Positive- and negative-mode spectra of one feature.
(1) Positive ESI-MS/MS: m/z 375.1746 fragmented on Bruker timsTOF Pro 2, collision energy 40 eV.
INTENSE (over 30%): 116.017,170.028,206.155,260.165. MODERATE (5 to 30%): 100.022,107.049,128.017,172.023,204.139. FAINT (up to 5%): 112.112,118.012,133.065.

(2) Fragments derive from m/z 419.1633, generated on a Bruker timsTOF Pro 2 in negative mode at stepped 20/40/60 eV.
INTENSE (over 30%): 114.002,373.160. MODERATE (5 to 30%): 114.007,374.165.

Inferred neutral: 374.1673 from 375.1746 as [M+H]+, 374.1651 from 419.1633 as [M+HCOO]-
formula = C20H26N2O3S
fragments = from the [M+H]+ precursor, 260.165 C16H22NO2+, 206.155 C13H20NO+, 170.028 C7H8NO2S+, 128.017 C5H6NOS+, 116.017 C4H6NOS+
smiles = Cc1csc(=O)n1CCC(=O)N1CCC(CCc2ccc(O)cc2)CC1
name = 3-(3-{4-[2-(4-hydroxyphenyl)ethyl]piperidin-1-yl}-3-oxopropyl)-4-methyl-2,3-dihydro-1,3-thiazol-2-one
